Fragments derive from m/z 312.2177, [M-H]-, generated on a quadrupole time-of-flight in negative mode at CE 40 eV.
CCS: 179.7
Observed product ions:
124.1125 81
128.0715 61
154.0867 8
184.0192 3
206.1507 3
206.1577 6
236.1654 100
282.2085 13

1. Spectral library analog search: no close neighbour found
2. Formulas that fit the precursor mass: C17H31NO4 (-1.1 ppm), C18H27N5 (-5.3 ppm), C15H30F3NO2 (+6.7 ppm), C13H27N7O2 (+7.5 ppm); 7 CHNOPSFCl formulas within 10 ppm
3. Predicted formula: C17H31NO4
4. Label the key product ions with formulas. 236.1654 C14H22NO2-; 128.0715 C6H10NO2-; 124.1125 C8H14N-
5. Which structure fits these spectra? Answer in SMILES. CCOC1CC(NC(=O)C2(CO)CCOCC2)C1(CC)CC
